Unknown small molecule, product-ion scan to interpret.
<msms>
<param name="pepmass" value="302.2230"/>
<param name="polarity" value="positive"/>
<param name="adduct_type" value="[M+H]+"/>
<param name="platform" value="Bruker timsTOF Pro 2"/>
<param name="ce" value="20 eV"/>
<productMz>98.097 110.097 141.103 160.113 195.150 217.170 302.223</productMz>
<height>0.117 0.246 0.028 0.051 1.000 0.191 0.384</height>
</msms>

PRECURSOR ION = C18H28N3O+
FRAGMENTS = 217.170 C14H21N2+, 195.150 C11H19N2O+, 160.113 C11H14N+, 110.097 C7H12N+, 98.097 C6H12N+
FORMULA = C18H27N3O
RDBE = 7
SMILES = C(=O)(NCC=C)C(C)N1CCC(Nc2ccc(C)cc2)CC1
